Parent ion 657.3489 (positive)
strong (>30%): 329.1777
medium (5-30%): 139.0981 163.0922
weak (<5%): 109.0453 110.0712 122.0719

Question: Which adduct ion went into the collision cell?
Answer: [2M+H]+
Question: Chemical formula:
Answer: C18H21FN4O
Question: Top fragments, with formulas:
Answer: 329.1777 C18H22FN4O+; 163.0922 C11H12F+; 139.0981 C6H11N4+
Question: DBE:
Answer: 10
Question: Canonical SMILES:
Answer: O=C(NCc1nncn1C1CC1)C1(c2cccc(F)c2)CCCC1
Question: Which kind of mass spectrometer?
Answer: Bruker timsTOF Pro 2
Question: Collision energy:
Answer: 20/40/60 eV combined
Question: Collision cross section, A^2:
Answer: 244.8
